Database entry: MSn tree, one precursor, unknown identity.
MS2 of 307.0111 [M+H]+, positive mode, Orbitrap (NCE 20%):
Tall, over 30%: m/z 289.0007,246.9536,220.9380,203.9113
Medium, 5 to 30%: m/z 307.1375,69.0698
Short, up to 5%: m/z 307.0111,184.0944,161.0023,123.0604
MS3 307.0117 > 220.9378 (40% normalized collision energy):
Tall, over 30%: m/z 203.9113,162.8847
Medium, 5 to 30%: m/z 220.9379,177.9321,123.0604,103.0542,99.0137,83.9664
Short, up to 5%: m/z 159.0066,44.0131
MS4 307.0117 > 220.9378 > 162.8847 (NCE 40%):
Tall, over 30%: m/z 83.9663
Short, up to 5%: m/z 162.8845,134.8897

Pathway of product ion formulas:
C10H16BrN2O2S+ -(C5H10O)-> C5H6BrN2OS+ -(C2H6N2)-> C3BrOS+
1. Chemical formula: C10H15BrN2O2S
2. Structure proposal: Cc1nsc(Br)c1C(=O)NC(C)CC(C)O
